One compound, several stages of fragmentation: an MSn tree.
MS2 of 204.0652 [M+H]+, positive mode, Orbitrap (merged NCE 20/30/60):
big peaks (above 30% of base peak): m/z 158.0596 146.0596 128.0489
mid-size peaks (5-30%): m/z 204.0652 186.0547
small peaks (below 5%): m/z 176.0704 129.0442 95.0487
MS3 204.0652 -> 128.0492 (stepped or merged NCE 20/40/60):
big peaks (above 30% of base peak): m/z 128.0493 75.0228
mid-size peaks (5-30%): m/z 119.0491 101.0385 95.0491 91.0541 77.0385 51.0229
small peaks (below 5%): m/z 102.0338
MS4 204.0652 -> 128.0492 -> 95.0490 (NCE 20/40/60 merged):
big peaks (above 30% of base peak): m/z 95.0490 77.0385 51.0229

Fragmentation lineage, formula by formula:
C11H10NO3+ -(C2H4O3)-> C9H6N+
Formula: C11H9NO3
Name: 2-(1-OXOISOQUINOLIN-2(1H)-YL)ACETIC ACID
Smiles: O=C(O)Cn1ccc2ccccc2c1=O
